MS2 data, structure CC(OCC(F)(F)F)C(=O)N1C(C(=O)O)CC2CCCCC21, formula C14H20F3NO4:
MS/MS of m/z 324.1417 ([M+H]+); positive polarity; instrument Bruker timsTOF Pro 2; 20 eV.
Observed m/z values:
107.0860;5% [C8H11+], 124.1127;13% [C8H14N+], 127.0370;5% [C4H6F3O+], 135.0812;5%, 153.0919;2%, 170.1181;6% [C9H16NO2+], 172.0589;10% [C5H9F3NO2+], 196.1342;9%, 198.0743;3% [C7H11F3NO2+], 250.1421;8% [C12H19F3NO+], 278.1368;100% [C13H19F3NO2+], 324.1422;63% [C14H21F3NO4+]
Collision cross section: 165.9
